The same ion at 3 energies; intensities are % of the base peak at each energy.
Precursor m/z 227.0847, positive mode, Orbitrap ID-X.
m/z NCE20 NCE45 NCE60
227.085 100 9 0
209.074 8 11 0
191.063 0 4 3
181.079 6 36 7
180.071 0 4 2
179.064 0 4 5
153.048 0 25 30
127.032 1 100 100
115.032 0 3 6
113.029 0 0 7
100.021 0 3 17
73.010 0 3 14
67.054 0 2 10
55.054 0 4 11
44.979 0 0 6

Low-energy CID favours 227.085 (C10H15N2O2S+), whereas high-energy CID favours 127.032 (C5H7N2S+).
How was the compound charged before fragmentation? [M+H]+
Elemental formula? C10H14N2O2S
Structure, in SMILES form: Cc1csc(N2CCC(C(=O)O)CC2)n1
